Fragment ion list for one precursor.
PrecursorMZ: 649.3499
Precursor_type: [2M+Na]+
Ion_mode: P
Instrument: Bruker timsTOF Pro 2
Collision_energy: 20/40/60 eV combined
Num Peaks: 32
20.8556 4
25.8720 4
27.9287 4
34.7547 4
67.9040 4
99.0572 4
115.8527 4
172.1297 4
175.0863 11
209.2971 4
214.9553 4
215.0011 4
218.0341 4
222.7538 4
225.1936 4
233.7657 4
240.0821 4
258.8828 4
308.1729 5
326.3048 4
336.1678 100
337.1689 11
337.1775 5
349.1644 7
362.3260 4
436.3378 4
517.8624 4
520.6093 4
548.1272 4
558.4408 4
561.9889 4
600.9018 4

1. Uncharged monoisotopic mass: 313.1790
2. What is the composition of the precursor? C36H46N6NaO4+
3. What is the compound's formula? C18H23N3O2
4. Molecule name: 2-[cyclopentyl({[3-(4-methylphenyl)-1,2-oxazol-5-yl]methyl})amino]acetamide
5. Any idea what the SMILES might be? Cc1ccc(-c2cc(CN(CC(N)=O)C3CCCC3)on2)cc1
